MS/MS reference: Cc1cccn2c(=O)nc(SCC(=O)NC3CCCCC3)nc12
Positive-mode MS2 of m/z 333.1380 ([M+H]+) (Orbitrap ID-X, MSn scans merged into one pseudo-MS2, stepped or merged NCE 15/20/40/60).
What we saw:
MAJOR: 206.038 [C9H8N3OS+] 234.033 [C10H8N3O2S+]. MODERATE: 56.013 [C2H2NO+] 110.060 [C6H8NO+] 146.071 333.138 [C16H21N4O2S+]. MINOR: 65.038 [C5H5+] 85.969 [C2NOS+] 119.060 134.071 [C7H8N3+] 135.055 192.023 [C8H6N3OS+].
